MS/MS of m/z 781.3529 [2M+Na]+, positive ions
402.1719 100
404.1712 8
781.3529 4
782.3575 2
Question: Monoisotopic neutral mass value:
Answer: 379.1817
Question: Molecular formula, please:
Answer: C20H29NO4S
Question: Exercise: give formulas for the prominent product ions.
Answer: 402.1719 C20H29NNaO4S+
Question: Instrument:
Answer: Bruker timsTOF Pro 2
Question: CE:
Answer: stepped 20/40/60 eV
Question: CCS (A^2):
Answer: 279.2
